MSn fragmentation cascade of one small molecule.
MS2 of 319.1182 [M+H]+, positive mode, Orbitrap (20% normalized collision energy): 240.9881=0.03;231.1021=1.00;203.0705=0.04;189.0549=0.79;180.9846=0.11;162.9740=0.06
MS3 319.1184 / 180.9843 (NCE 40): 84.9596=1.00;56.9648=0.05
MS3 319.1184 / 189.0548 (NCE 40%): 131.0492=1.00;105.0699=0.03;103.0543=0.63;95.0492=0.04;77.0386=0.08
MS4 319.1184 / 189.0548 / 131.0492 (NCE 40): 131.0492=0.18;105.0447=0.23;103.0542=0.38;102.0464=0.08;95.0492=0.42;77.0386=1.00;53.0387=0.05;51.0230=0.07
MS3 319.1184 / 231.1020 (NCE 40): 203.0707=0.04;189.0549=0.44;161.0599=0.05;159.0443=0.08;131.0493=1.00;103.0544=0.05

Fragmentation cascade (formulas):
C17H19O6+, minus C6H10O3 gives C11H9O3+, minus C2H2O2 gives C9H7O+
C17H19O6+, minus C3H4O3 gives C14H15O3+
FORMULA: C17H18O6
CLASS: Coumarins and derivatives
NP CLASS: Shikimates and Phenylpropanoids; Coumarins; Simple coumarins
SMILES: COc1ccc2ccc(=O)oc2c1C(OC(C)=O)C(=O)C(C)C
NAME: Hainanmurpanin
MAIN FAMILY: Rutaceae
